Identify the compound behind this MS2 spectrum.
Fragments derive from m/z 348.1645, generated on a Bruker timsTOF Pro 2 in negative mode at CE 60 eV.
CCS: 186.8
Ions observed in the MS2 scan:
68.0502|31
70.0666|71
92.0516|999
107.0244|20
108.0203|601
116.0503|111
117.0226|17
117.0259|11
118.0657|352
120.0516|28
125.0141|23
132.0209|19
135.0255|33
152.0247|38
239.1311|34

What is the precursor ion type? [M-H]-
Anyone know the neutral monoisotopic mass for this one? 349.1714
Proposed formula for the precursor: C17H20F2N5O-
Which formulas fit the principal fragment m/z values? 239.1311 C11H16FN4O-; 118.0657 C8H8N-; 116.0503 C8H6N-; 108.0203 C4H2N3O-; 70.0666 C4H8N-
Ion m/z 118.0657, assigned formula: C8H8N-
Name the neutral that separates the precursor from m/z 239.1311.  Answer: C6H4FN
Provide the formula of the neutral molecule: C17H21F2N5O
Sum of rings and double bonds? 9
Which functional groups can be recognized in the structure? aniline nitrogen, urea, benzene ring, pyrazole
Structural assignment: O=C(Nc1cnn(CC(F)F)c1)N1CCCN(c2ccccc2)CC1
Molecule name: N-[1-(2,2-difluoroethyl)-1H-pyrazol-4-yl]-4-phenyl-1,4-diazepane-1-carboxamide
